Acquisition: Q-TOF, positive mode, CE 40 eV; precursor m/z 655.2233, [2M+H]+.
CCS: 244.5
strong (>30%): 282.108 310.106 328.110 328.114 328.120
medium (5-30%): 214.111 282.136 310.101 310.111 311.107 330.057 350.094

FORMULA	C16H16F3NO3
